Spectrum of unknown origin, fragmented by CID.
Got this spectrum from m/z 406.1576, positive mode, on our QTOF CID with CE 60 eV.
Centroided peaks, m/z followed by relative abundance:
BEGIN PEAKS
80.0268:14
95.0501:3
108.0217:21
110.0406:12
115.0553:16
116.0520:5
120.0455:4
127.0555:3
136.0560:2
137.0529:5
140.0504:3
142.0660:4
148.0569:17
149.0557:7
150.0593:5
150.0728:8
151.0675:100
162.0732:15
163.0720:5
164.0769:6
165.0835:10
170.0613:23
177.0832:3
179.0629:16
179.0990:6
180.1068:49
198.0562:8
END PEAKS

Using [M+Na]+, the arithmetic 406.1576 - 22.9892 gives 383.1684 Da for M.
Formula: C18H26FN3O3S, +1.3 ppm, RDBE 7 (one of 79 candidates at 10 ppm).
Going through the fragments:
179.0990 C10H12FN2+, loss of C8H14NNaO3S
165.0835 C9H10FN2+, loss of C9H16NNaO3S
151.0675 C8H8FN2+, loss of C10H18NNaO3S
150.0728 C9H9FN+, loss of C9H17N2NaO3S
150.0593 C5H12NO2S+, loss of C13H14FN2NaO
116.0520 C5H10NS+, loss of C13H16FN2NaO3
110.0406 C6H5FN+, loss of C12H21N2NaO3S
Substructures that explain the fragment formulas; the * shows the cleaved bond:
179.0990 *N1CCN(c2ccccc2F)CC1
150.0593 *C1CCS(=O)(=O)CCN1*
110.0406 *N(*)c1ccccc1F
ID: CC1CCS(=O)(=O)CCN1CC(=O)N1CCN(c2ccccc2F)CC1  FORMULA: C18H26FN3O3S
